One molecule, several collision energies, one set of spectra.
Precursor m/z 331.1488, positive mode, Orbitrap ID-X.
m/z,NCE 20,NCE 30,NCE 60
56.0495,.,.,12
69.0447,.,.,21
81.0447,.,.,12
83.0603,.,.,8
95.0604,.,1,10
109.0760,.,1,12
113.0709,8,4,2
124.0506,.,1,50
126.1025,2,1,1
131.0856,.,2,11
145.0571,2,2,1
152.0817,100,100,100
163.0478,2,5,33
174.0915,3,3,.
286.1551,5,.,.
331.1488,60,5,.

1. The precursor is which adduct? [M+H]+
2. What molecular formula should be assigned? C13H17F3N6O
3. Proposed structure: CCc1nn(C)cc1NC(=O)NCc1cc(C(F)(F)F)nn1C
